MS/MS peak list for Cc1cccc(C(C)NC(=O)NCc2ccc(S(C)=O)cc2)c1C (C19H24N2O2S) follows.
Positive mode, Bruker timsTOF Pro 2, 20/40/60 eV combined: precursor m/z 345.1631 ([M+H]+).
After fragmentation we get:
mz = { 133.1016, 213.0698, 196.0433, 105.0701, 107.0494, 131.0862, 91.0546, 153.0373, 117.0701, 118.0777, 115.0546, 138.0138 };
i = { 999, 364, 323, 224, 157, 120, 108, 78, 69, 64, 64, 54 };
Ion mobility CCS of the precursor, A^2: 185.6
